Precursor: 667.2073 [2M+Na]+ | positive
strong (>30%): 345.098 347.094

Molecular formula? C16H19ClN2O3
How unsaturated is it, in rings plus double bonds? 8
Which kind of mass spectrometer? Bruker timsTOF Pro 2
Energy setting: stepped 20/40/60 eV
CCS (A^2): 243.2
